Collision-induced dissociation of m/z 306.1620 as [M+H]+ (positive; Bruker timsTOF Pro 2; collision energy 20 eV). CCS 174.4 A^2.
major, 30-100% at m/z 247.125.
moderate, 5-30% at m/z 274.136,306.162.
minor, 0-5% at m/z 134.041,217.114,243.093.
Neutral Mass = 305.1540
Candidate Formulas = C18H24ClNO (+0.3 ppm), C16H20FN3O2 (+2.5 ppm), C11H20F5N3O (+6.8 ppm); 20 CHNOPSFCl formulas within 10 ppm
Formula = C16H20FN3O2
Groups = amide, methoxy, tertiary amine, nitrile, benzene ring, pyrrolidine, aryl fluoride
Smiles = CNC(=O)C1(COC)CCCN1Cc1ccc(F)c(C#N)c1
Name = 1-[(3-cyano-4-fluorophenyl)methyl]-2-(methoxymethyl)-N-methylpyrrolidine-2-carboxamide
